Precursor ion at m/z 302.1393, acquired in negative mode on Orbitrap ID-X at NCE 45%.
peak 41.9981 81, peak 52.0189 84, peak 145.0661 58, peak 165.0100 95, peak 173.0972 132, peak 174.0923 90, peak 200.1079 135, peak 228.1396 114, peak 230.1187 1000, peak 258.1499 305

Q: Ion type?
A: [M-H]-
Q: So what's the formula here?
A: C17H21NO4
Q: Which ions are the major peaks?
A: 258.1499 C16H20NO2-, 230.1187 C14H16NO2-, 228.1396 C15H18NO-, 200.1079 C13H14NO-, 174.0923 C11H12NO-
Q: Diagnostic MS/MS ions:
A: 41.9981 = cyanate
Q: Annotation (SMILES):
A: C1COCCC1(NC(=O)c1ccc(C2CCC2)cc1)C(=O)O
